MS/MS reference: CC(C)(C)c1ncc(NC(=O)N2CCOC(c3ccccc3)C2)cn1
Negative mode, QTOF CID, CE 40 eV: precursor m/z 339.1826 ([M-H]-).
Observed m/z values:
large (> 30 %)	132.082 / 150.104
medium (5–30 %)	135.080 / 162.093
small (≤ 5 %)	119.050 / 130.066 / 133.066 / 160.077 / 176.082
CCS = 195.1
